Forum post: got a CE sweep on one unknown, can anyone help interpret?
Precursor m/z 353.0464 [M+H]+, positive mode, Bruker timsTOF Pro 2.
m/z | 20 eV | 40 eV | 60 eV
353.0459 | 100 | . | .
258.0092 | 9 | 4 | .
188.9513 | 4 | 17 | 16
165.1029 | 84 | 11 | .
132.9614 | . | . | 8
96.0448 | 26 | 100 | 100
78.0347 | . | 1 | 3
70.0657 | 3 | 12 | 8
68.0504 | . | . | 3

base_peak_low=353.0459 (C16H15Cl2N2O3+); base_peak_high=96.0448 (C5H6NO+)
Q: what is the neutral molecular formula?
C16H14Cl2N2O3
Any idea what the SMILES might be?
O=C(c1c(O)cc(Cl)cc1Cl)N1CCC(Oc2cccnc2)C1
